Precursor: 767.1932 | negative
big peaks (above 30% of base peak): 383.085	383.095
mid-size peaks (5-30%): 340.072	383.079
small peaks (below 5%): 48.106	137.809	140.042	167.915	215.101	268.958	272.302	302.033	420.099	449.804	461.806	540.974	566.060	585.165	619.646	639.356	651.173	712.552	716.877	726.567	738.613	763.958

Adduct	[2M-H]-
Formula	C19H17ClN4O3
Instrument	Bruker timsTOF Pro 2
Collision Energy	20/40/60 eV combined
Ccs	253.3
